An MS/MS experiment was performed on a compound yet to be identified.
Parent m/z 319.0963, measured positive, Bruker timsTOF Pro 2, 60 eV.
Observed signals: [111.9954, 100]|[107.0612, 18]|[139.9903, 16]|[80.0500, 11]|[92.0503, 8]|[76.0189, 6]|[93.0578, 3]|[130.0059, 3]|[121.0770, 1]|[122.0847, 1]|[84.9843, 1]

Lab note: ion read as [M+H]+, so M = 319.0963 - 1.0073 = 318.0890 Da.
Mass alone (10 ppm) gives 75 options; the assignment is C15H15ClN4O2, error +2.1 ppm, RDBE 10.
MS2 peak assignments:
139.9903 C6H3ClNO+, loss of C9H13N3O
111.9954 C5H3ClN+, loss of C10H13N3O2
107.0612 C6H7N2+, loss of C9H9ClN2O2
93.0578 C6H7N+, loss of C9H9ClN3O2
92.0503 C6H6N+, loss of C9H10ClN3O2
80.0500 C5H6N+, loss of C10H10ClN3O2
76.0189 C5H2N+, loss of C10H14ClN3O2
Substructure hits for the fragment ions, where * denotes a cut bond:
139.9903 *C(=O)c1ccc(Cl)cn1
111.9954 *c1ccc(Cl)cn1
107.0612 *N(*)Cc1ccncc1
93.0578 *Cc1ccncc1
It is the C15H15ClN4O2 compound drawn as N(CC(=O)N(C)Cc1ccncc1)C(=O)c1ccc(Cl)cn1.
Isomers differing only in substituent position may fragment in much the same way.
